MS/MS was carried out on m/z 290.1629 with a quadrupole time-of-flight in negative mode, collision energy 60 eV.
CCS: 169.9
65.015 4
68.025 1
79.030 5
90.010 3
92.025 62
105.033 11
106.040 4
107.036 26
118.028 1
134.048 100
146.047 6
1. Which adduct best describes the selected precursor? [M-H]-
2. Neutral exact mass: 291.1695
3. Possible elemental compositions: C11H22FN5O3 (-1.7 ppm), C14H21N5O2 (+2.2 ppm), C13H26ClN3O2 (-4.0 ppm), C9H21F4N5O (+6.7 ppm), C13H25NO6 (+6.8 ppm); 9 CHNOPSFCl formulas within 10 ppm
4. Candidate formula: C14H21N5O2
5. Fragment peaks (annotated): 146.047 C6H4N5-; 134.048 C5H4N5-
6. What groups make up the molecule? alcohol, pyrazole, pyrimidine
7. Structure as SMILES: n1cc2c(NCC(C)(C)C3(O)CCOCC3)ncnc2[nH]1
